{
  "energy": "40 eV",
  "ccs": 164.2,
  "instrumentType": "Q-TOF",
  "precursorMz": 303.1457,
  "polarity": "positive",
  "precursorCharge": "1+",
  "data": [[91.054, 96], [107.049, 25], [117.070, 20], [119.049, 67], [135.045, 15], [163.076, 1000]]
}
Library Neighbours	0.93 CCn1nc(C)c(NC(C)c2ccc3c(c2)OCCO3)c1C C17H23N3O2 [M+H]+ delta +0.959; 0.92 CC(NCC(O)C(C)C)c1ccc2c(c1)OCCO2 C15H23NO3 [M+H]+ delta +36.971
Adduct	[M+H]+
Formula	C15H18N4O3
Fragments	163.076 C10H11O2+, 119.049 C8H7O+, 91.054 C7H7+
Groups	amide, benzene ring
Smiles	CC(NC(=O)CCn1cncn1)c1ccc2c(c1)OCCO2
